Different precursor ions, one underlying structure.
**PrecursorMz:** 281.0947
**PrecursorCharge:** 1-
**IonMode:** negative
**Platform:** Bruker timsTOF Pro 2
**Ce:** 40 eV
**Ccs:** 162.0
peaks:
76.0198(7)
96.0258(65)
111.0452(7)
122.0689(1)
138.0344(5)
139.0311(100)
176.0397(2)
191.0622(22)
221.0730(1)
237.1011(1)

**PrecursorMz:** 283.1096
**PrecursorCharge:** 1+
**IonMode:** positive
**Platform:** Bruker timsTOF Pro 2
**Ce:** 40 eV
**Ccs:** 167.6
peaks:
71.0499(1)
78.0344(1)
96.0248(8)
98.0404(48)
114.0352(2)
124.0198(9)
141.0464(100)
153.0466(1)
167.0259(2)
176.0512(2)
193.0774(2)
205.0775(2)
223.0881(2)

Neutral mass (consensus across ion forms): 282.1020 from 281.0947 as [M-H]-, 282.1023 from 283.1096 as [M+H]+
{"formula": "C13H15FN2O4", "fragments": "from the [M-H]- precursor, 191.0622 C10H8FN2O-; 139.0311 C6H4FN2O-; 111.0452 C6H7O2-; 96.0258 C5H3FN-; 76.0198 C5H2N-", "smiles": "C(C(=O)O)C1(NC(=O)c2cncc(F)c2)CCOCC1"}
